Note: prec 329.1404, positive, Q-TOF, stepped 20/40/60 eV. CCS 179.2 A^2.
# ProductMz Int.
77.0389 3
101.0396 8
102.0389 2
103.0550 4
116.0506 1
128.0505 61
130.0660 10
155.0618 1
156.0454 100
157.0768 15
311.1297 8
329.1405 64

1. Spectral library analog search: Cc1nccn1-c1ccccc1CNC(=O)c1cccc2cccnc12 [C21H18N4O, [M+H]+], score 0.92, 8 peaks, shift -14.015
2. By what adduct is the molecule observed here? [M+H]+
3. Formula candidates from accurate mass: C20H16N4O (+2.2 ppm), C16H24O5S (-4.0 ppm), C12H20F4N4S (-4.1 ppm), C11H23Cl2FN6 (-4.3 ppm), C11H22ClFN4O4 (+5.4 ppm); 50 CHNOPSFCl formulas within 10 ppm
4. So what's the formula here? C20H16N4O
5. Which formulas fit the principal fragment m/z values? 311.1297 C20H15N4+; 157.0768 C10H9N2+; 156.0454 C10H6NO+; 130.0660 C9H8N+; 128.0505 C9H6N+; 77.0389 C6H5+
6. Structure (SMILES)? c1cc(C(=O)NCc2ccccc2-n2ccnc2)c2ncccc2c1
7. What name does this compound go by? N-{[2-(1H-imidazol-1-yl)phenyl]methyl}quinoline-8-carboxamide
